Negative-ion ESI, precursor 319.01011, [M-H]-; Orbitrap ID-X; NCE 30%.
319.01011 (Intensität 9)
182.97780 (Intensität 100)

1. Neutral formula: C15H10ClFN2OS
2. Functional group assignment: amide; benzene ring; thiazole; aryl fluoride; aryl chloride
3. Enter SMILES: O=C(Cc1ccc(F)cc1)Nc1nc2c(Cl)cccc2s1
